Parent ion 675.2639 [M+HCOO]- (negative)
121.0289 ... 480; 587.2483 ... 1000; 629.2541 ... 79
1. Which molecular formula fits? C33H42O12
2. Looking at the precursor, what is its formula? C34H43O14-
3. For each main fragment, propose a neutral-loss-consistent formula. 587.2483 C31H39O11-; 121.0289 C7H5O2-
4. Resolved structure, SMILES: CC(=O)OC1CC2(O)C(OC(=O)c3ccccc3)C3C4(OC(C)=O)COC4CC(O)C3(C)C(O)C(OC(C)=O)C(=C1C)C2(C)C
5. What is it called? 9-Dihydro-13-acetylbaccatin III
6. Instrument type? Orbitrap ID-X
7. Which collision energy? 15% (normalized)
